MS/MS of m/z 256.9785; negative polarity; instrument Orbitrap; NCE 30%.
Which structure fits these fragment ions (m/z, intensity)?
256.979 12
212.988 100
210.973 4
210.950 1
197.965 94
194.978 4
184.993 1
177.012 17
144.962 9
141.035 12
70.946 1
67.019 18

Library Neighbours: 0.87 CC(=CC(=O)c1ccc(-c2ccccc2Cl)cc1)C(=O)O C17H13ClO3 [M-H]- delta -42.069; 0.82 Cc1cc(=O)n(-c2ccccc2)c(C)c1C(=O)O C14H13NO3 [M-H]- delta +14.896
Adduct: [M-H]-
Candidate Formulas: C5H5F3N4OS2 (+0.3 ppm), C7H3FN4O4S (-0.5 ppm), C8H7N2O4PS (-2.5 ppm), C11H8Cl2O3 (+2.8 ppm), C9H10Cl2F2S (+3.7 ppm); 18 CHNOPSFCl formulas within 5 ppm
Formula: C11H8Cl2O3
Fragments: 212.988 C10H7Cl2O-, 197.965 C9H4Cl2O-, 67.019 C4H3O-
Smiles: O=C(O)C1CC1C(=O)c1ccc(Cl)c(Cl)c1
